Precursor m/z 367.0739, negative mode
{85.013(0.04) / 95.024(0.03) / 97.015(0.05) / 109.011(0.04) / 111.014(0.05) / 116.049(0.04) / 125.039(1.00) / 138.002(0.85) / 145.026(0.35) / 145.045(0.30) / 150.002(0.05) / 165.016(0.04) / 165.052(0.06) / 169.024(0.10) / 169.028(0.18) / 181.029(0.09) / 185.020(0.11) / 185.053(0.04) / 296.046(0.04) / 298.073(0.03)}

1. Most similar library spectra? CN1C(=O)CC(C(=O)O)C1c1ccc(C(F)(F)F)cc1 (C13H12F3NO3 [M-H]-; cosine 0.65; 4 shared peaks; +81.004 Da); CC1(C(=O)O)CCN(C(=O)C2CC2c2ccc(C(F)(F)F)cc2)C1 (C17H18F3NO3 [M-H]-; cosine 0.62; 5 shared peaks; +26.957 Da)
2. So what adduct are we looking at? [M-H]-
3. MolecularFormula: C17H15F3N2O2S
4. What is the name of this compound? 5-methyl-4-{1-[3-(trifluoromethyl)phenyl]cyclopropaneamido}thiophene-2-carboxamide
5. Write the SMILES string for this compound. Cc1sc(C(N)=O)cc1NC(=O)C1(c2cccc(C(F)(F)F)c2)CC1
6. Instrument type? Bruker timsTOF Pro 2
7. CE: 60 eV
8. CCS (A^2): 185.7
